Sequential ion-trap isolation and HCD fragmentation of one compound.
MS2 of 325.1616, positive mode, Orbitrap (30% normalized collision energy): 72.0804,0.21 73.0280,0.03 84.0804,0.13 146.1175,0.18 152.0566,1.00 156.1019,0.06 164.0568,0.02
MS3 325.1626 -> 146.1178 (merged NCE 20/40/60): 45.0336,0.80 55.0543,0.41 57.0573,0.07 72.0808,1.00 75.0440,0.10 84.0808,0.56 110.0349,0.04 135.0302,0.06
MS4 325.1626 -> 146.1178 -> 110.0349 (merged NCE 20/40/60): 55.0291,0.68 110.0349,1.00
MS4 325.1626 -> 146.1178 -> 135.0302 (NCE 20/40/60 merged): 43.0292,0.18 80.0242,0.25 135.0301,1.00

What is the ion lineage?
C13H21N6O4+ -(C6H5N5O2)-> C7H16NO2+
By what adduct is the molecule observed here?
[M+H]+
Proposed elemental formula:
C13H20N6O4
What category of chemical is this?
Organic acids and derivatives > Carboxylic acids and derivatives > Amino acids, peptides, and analogues
Report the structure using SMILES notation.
n1cn(COCCOC(=O)C(N)C(C)C)c2[nH]c(N)nc(=O)c12
Molecule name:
Valacyclovir
